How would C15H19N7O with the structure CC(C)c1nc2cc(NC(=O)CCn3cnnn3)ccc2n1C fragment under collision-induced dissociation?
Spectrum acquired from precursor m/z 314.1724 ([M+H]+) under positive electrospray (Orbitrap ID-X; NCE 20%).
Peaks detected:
Peak m/z	Intensity
314.1718	0.29
286.1658	1.00
244.1449	0.20
232.1540	0.03
226.1336	0.03
216.1128	0.03
215.1288	0.07
202.1335	0.03
190.1336	0.30
188.1180	0.08
